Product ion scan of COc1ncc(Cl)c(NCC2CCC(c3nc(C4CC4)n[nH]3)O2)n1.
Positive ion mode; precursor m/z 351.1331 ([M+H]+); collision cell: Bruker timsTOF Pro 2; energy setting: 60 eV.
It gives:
M/Z	Relative	Annotation
143.002	1.00	C5H4ClN2O+
124.088	0.93	C6H10N3+
148.087	0.79	C8H10N3+
184.028	0.70	C7H7ClN3O+
146.012	0.50	C4H5ClN3O+
188.119	0.47
172.028	0.41	C6H7ClN3O+
170.012	0.41	C6H5ClN3O+
Ion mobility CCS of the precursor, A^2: 177.4
